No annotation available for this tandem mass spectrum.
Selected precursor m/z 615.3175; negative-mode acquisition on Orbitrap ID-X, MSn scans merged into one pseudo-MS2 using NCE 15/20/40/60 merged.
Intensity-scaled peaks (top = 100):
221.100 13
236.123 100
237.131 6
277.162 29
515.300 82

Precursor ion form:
[M-H]-
Neutral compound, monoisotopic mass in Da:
616.3256
State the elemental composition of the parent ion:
C35H51O5S2-
Determine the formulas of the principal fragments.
277.162 C17H25OS-; 237.131 C14H21OS-; 236.123 C14H20OS-; 221.100 C13H17OS-
Q: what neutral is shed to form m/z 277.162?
C18H26O4S
Provide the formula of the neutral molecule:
C35H52O5S2
Chemical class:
Benzenoids > Phenol esters
What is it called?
Succinobucol
Give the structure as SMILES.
CC(C)(Sc1cc(C(C)(C)C)c(O)c(C(C)(C)C)c1)Sc1cc(C(C)(C)C)c(OC(=O)CCC(=O)O)c(C(C)(C)C)c1
